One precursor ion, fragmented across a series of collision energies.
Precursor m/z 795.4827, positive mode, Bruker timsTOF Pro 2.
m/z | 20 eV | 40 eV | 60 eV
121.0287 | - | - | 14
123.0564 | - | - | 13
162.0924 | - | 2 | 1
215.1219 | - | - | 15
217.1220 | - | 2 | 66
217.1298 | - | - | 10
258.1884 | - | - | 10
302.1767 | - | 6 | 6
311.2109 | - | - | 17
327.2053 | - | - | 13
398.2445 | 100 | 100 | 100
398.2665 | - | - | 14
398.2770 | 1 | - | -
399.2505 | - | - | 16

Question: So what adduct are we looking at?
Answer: [2M+H]+
Question: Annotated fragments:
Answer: 398.2445 C23H32N3O3+, 217.1220 C14H17O2+, 123.0564 C6H7N2O+, 121.0287 C7H5O2+
Question: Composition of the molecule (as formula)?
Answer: C23H31N3O3
Question: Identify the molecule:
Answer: 4-[4-(cyclohexylmethoxy)benzoyl]-2-(1-ethyl-1H-pyrazol-4-yl)morpholine
Question: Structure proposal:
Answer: CCn1cc(C2CN(C(=O)c3ccc(OCC4CCCCC4)cc3)CCO2)cn1
